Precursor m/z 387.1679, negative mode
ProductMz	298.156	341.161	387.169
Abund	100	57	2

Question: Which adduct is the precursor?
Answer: [M+HCOO]-
Question: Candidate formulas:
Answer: C18H22N4O3 (+1.5 ppm), C17H27ClN2O3 (-3.9 ppm), C15H32ClO4P (-8.7 ppm), C14H18N10O (+9.3 ppm); 50 CHNOPSFCl formulas within 10 ppm
Question: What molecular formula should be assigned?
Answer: C18H22N4O3
Question: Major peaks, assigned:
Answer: 341.161 C18H21N4O3-; 298.156 C17H20N3O2-
Question: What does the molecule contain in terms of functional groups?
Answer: amide, urea, benzene ring, piperidine
Question: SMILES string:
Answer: NC(=O)N1CCCC(CNC(=O)Cc2cc(-c3ccccc3)on2)C1
Question: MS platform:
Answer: Bruker timsTOF Pro 2
Question: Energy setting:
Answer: 20 eV
Question: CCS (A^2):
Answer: 191.8
